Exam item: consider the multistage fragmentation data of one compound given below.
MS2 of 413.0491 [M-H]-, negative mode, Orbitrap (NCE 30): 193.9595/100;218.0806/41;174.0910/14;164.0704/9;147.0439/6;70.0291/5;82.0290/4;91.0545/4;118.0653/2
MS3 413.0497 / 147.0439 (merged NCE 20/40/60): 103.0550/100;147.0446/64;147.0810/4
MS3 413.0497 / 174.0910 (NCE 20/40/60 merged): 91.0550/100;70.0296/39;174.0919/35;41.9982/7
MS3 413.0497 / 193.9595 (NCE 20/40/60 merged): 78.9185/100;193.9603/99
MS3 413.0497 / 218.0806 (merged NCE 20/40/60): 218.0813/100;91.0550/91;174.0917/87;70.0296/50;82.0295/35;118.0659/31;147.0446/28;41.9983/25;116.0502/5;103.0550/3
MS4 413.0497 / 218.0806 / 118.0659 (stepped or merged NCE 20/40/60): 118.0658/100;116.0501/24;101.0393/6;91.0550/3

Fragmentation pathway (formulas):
C20H18BrN2O3-, minus C8H6BrN gives C12H12NO3-, minus C4H4O3 gives C8H8N-
Which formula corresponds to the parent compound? C20H19BrN2O3
Q: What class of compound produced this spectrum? Organic acids and derivatives > Carboxylic acids and derivatives > Amino acids, peptides, and analogues
Predicted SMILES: O=C(CCn1ccc2ccc(Br)cc21)NC(Cc1ccccc1)C(=O)O
